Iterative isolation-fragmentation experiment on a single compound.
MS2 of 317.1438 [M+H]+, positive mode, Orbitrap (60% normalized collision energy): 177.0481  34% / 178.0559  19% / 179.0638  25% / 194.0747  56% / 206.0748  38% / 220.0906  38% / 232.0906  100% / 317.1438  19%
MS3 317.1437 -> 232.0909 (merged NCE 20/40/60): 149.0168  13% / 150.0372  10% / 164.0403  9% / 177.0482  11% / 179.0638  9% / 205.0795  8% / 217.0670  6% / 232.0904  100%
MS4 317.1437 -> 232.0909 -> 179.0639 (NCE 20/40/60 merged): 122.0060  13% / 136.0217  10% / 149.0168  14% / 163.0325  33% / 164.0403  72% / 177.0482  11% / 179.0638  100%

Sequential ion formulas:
C16H21N4OS+ -(C4H7NO)-> C12H14N3S+ -(C3H3N)-> C9H11N2S+
Chemical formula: C16H20N4OS. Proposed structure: CCc1nc(N2CCN3C(=O)CCC3C2)c2scc(C)c2n1.
